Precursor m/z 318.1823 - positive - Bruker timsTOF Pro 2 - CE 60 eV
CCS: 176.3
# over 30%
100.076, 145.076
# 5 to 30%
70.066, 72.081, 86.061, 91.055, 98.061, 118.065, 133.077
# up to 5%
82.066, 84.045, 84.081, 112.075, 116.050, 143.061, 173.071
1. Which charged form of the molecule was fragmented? [M+H]+
2. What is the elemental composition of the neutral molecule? C17H23N3O3
3. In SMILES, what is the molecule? COCCC1COCCN1C(=O)Cn1cnc2ccc(C)cc21
4. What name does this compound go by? 1-[3-(2-methoxyethyl)morpholin-4-yl]-2-(6-methyl-1H-1,3-benzodiazol-1-yl)ethan-1-one
